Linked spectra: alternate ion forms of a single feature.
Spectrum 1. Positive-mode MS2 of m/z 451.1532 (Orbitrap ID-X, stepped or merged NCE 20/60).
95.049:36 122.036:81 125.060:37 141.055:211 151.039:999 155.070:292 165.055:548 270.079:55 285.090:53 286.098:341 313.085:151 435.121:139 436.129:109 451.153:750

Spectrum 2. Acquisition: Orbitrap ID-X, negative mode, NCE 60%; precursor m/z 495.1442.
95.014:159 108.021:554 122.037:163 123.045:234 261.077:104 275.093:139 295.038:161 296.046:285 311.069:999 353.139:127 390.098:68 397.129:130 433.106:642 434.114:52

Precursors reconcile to 450.1459 from 451.1532 as [M+H]+, 450.1460 from 495.1442 as [M+HCOO]-.
{"formula": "C24H23ClN4O3", "fragments": "from the [M+H]+ precursor, 436.129 C23H21ClN4O3+; 435.121 C23H20ClN4O3+; 313.085 C16H14ClN4O+; 165.055 C9H9O3+; 151.039 C8H7O3+", "smiles": "COc1cc(OC)cc(C(=O)Nc2ccc(Cl)c(-c3nc4ccc(N(C)C)cc4[nH]3)c2)c1", "name": "HhAntag"}
